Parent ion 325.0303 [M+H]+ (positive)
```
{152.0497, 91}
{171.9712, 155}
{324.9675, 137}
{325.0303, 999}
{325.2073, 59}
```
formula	C15H11Cl2FN2O
smiles	c1c(Cl)ccc(C=NNC(=O)Cc2ccc(F)cc2)c1Cl
instrument	Orbitrap ID-X
collision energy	NCE 15%
